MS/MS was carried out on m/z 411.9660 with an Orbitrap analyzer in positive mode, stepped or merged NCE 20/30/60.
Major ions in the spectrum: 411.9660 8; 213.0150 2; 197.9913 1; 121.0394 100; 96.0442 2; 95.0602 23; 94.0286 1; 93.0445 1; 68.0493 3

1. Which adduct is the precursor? [M+H]+
2. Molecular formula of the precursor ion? C15H16Br2N3O+
3. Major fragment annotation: 121.0394 C6H5N2O+; 95.0602 C5H7N2+
4. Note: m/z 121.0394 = C6H5N2O+
5. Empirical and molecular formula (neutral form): C15H15Br2N3O
6. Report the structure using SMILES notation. CC(C)c1cc(Br)c(NC(=O)Nc2cccnc2)c(Br)c1
